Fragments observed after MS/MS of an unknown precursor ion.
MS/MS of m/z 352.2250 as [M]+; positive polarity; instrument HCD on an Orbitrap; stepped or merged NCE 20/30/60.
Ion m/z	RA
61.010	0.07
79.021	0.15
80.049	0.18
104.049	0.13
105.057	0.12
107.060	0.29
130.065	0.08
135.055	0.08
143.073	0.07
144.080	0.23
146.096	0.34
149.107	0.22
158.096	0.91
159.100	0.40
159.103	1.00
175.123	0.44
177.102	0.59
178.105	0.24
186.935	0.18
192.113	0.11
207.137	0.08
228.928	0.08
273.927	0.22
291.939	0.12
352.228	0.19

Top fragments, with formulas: 177.102 C10H13N2O+; 175.123 C11H15N2+; 158.096 C11H12N+; 146.096 C10H12N+; 107.060 C6H7N2+. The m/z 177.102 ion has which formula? C10H13N2O+. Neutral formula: C21H28N4O. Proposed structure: CCCn1ncc(C(=O)NCC2CCN(c3ccccc3)C2)c1C1CC1.
